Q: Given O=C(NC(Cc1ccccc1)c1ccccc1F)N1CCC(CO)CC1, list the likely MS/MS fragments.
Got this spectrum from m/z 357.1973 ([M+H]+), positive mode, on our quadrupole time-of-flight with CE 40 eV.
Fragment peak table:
-----
199.092; 100% <C14H12F+>
116.108; 89% <C6H14NO+>
179.086; 62%
121.045; 32% <C8H6F+>
184.069; 28%
98.097; 28% <C6H12N+>
142.087; 18% <C7H12NO2+>
103.055; 18% <C8H7+>
-----
Collision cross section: 183.9
